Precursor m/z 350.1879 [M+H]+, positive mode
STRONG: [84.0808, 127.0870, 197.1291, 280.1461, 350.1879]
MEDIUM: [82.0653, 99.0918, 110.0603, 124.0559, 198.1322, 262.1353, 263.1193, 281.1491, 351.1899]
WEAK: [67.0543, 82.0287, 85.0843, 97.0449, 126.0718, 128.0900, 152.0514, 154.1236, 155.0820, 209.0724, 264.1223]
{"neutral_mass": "349.1802", "candidate_formulas": "C18H24FN3O3 (+1.3 ppm), C14H28F4NO2P (+3.6 ppm), C17H29ClFNO3 (-3.9 ppm); 38 CHNOPSFCl formulas within 10 ppm", "formula": "C18H24FN3O3", "precursor_ion": "C18H25FN3O3+", "smiles": "Cc1ccc(F)c(NC(=O)C(=O)N2CCCC(NC(=O)C(C)C)C2)c1", "name": "N-(1-{[(2-fluoro-5-methylphenyl)carbamoyl]carbonyl}piperidin-3-yl)-2-methylpropanamide", "instrument": "Bruker timsTOF Pro 2", "collision_energy": "20/40/60 eV combined", "ccs": "186.1"}
